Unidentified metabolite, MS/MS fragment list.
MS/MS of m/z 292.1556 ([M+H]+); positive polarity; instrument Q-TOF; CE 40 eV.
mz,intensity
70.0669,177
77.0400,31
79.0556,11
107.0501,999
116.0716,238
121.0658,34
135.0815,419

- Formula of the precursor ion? C16H22NO4+
- Class-specific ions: 107.0501 = hydroxybenzyl; 77.0400 = phenyl; 70.0669 = pyrrolinium (proline/pyrrolidine immonium)
- Give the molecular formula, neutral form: C16H21NO4
- Translate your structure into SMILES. c1(OCC)ccc(CCC(=O)N2CCCC2C(=O)O)cc1
